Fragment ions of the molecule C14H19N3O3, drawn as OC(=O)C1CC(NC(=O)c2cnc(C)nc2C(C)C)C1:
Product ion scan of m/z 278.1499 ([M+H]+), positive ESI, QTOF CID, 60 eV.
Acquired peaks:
77.0397:55 79.0426:8 79.0552:13 80.0507:100 81.0583:47 91.0553:10 94.0663:96 95.0608:8 96.0817:24 118.0659:13 121.0774:79 122.0607:41 133.0768:11 135.0921:12 145.0770:28 163.0873:15
